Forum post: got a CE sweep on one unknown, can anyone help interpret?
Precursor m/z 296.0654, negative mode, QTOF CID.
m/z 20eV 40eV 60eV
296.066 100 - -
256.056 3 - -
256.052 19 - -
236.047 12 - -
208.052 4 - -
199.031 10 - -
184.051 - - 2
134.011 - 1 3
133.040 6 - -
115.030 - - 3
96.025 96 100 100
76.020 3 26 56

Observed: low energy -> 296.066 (C13H9F3N3O2-) base peak; high energy -> 96.025 (C5H3FN-) base peak.
Precursor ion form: [M-H]-
What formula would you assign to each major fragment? 256.052 C13H7FN3O2-, 236.047 C13H6N3O2-, 199.031 C11H4FN2O-, 96.025 C5H3FN-, 76.020 C5H2N-
Which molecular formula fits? C13H10F3N3O2
Best-matching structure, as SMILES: O=C(Nc1cccc(OCC(F)F)n1)c1ccncc1F
